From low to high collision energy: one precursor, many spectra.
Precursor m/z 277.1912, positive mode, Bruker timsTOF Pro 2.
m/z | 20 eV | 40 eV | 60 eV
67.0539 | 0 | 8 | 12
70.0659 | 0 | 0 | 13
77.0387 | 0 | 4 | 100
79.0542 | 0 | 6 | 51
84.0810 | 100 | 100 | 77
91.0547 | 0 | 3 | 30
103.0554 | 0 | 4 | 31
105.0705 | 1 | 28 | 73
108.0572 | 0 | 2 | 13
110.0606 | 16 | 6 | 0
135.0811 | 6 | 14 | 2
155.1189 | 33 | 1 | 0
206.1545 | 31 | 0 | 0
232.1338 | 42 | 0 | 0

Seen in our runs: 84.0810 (C5H10N+) tops the low-energy scan, 77.0387 (C6H5+) tops the high-energy scan.
Adduct	[M+H]+
Formula	C16H24N2O2
Smiles	CCNC(=O)N1CCC(Oc2cc(C)ccc2C)CC1
